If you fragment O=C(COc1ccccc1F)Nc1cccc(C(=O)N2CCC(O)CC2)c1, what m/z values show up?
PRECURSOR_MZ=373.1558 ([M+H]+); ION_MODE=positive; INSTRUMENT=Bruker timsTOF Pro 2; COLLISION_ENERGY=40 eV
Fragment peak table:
+++ (30-100%): 272.072 [C15H11FNO3+] 133.053
++ (5-30%): 105.058 161.048 244.077 [C14H11FNO2+] 160.040 132.045 104.050
CCS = 194.8
